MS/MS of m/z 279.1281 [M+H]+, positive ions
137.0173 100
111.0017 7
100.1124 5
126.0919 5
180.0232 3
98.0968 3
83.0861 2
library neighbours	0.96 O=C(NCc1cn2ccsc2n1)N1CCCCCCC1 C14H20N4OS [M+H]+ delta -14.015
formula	C13H18N4OS
smiles	c1(CNC(=O)N2CCCCCC2)cn2ccsc2n1
name	N-({imidazo[2,1-b][1,3]thiazol-6-yl}methyl)azepane-1-carboxamide
instrument	Bruker timsTOF Pro 2
collision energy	40 eV
ccs	164.0
